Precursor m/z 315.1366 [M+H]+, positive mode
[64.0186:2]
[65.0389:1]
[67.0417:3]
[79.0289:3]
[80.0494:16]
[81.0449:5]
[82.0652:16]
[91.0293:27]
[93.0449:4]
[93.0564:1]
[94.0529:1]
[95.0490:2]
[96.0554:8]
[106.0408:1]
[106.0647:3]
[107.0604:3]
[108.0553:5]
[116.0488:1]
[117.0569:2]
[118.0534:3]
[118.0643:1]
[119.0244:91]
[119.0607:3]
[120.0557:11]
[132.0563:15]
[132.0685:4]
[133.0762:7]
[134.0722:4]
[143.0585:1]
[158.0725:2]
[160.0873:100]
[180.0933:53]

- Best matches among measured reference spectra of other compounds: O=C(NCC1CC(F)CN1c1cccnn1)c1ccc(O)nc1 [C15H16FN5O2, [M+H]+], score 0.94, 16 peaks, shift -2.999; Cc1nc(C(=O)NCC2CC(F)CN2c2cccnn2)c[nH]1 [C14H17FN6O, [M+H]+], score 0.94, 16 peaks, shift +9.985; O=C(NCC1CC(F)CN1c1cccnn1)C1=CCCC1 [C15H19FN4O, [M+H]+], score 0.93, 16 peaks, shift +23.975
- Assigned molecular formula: C15H15FN6O
- Assigned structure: N#Cc1cc(C(=O)NCC2CC(F)CN2c2cccnn2)c[nH]1
- Which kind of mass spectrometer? Bruker timsTOF Pro 2
- CE: 60 eV
- CCS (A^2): 175.8
